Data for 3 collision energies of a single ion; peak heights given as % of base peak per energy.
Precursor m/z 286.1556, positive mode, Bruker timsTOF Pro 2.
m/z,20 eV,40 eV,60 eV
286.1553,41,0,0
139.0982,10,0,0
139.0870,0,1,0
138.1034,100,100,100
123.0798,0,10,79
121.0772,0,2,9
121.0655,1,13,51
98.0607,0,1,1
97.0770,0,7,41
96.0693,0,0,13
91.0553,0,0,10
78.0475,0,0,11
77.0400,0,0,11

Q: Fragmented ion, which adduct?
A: [M+H]+
Q: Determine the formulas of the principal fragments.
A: 138.1034 C7H12N3+; 123.0798 C8H11O+; 121.0655 C8H9O+; 91.0553 C7H7+; 78.0475 C6H6+; 77.0400 C6H5+
Q: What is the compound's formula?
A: C16H19N3O2
Q: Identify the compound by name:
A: N-(6-ethyl-2-methylpyrimidin-4-yl)-2-(4-methoxyphenyl)acetamide
Q: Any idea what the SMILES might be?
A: CCc1cc(NC(=O)Cc2ccc(OC)cc2)nc(C)n1
